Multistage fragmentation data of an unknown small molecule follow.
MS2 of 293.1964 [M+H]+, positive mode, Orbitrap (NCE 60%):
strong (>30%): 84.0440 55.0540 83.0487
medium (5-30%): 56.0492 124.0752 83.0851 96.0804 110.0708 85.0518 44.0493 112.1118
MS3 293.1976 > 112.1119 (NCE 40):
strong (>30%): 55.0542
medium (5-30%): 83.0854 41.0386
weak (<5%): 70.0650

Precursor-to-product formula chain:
C15H25N4O2+ -(C8H11N3O2)-> C7H14N+
FORMULA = C15H24N4O2
SMILES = O=C1C(n2cc(CCCO)nn2)CCN1C1CCCCC1
